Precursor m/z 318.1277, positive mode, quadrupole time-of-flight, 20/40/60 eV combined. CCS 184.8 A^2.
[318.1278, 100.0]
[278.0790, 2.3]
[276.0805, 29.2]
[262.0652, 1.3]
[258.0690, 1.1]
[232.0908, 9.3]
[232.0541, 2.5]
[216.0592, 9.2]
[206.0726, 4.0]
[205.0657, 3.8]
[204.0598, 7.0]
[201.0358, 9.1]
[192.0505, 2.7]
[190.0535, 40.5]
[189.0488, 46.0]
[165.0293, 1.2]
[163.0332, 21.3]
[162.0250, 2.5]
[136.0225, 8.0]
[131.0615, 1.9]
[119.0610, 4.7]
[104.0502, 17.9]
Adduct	[M+H]+
Candidate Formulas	C12H22ClF2NO4 (-0.4 ppm), C16H19N3O2S (+2.0 ppm), C13H17F6NO (-3.2 ppm), C15H21ClFNO3 (+3.2 ppm), C13H21Cl2N5 (+9.5 ppm); 48 CHNOPSFCl formulas within 10 ppm
Formula	C16H19N3O2S
Precursor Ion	C16H20N3O2S+
Fragments	276.0805 C13H14N3O2S+, 232.0908 C12H14N3S+, 216.0592 C11H10N3S+, 204.0598 C10H10N3S+, 189.0488 C10H9N2S+, 163.0332 C8H7N2S+
Smiles	C=CCOC(C)C(=O)NC(C)c1nc(-c2ccncc2)cs1
